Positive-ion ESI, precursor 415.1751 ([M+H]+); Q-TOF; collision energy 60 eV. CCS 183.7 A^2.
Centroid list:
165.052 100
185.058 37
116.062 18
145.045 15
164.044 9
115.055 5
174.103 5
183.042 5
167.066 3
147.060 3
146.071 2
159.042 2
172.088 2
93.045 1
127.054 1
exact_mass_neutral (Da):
414.1667
Annotated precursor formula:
C22H22F3N4O+
Major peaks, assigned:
185.058 C10H8F3+; 174.103 C10H12N3+; 165.052 C10H7F2+; 145.045 C10H6F+; 115.055 C9H7+
Empirical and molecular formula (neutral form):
C22H21F3N4O
Compute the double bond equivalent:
13
Connectivity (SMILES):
O=C(N1CCCC(c2nnc3ccccn23)C1)C1(c2cccc(C(F)(F)F)c2)CC1
Name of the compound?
3-{[1,2,4]triazolo[4,3-a]pyridin-3-yl}-1-{1-[3-(trifluoromethyl)phenyl]cyclopropanecarbonyl}piperidine
